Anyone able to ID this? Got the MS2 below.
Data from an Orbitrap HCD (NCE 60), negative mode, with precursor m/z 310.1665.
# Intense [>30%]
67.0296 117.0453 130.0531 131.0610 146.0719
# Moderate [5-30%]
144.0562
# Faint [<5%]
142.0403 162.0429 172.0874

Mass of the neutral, [M-H]- basis: 310.1665 + 1.0073 = 311.1738 Da
Within 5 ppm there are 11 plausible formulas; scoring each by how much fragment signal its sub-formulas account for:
C9H25N7O3S -0.6 ppm, 22%
C12H21F4N5 +1.5 ppm, 39%
C17H21N5O -2.7 ppm, 99%
C9H23ClFN9 -3.6 ppm, 40%
Most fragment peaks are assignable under C17H21N5O, so it is kept (-2.7 ppm, RDBE 10).
Annotated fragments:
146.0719 C8H8N3-, loss of C9H12N2O
144.0562 C8H6N3-, loss of C9H14N2O
131.0610 C8H7N2-, loss of C9H13N3O
130.0531 C8H6N2-, loss of C9H14N3O
117.0453 C7H5N2-, loss of C10H15N3O
67.0296 C3H3N2-, loss of C14H17N3O
Possible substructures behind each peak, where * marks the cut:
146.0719 *NCc1cccc2cn[nH]c12
144.0562 *NCc1cccc2cn[nH]c12
131.0610 *Cc1cccc2cn[nH]c12
130.0531 *Cc1cccc2cn[nH]c12
With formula C17H21N5O, the structure that explains the spectrum is OC1CC(Cn2cccn2)CC1NCc1cccc2cn[nH]c12.
